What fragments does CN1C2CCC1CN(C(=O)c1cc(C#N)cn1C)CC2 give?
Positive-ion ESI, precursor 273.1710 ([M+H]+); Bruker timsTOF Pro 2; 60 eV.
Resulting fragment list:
x 78.034; height 55 | x 96.081; height 2 | x 103.029; height 4 | x 105.045; height 66 | x 133.040; height 100
Ion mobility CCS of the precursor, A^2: 168.7
